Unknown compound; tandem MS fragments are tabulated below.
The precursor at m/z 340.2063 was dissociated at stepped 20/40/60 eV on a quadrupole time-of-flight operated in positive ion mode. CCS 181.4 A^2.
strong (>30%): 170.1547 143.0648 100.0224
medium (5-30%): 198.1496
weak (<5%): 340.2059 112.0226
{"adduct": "[M+H]+", "formula": "C17H29N3O2S", "name": "(2S)-2-(2,2-dimethylpropanamido)-N,4-dimethyl-N-[2-(1,3-thiazol-2-yl)ethyl]pentanamide", "smiles": "CC(C)CC(NC(=O)C(C)(C)C)C(=O)N(C)CCc1nccs1"}
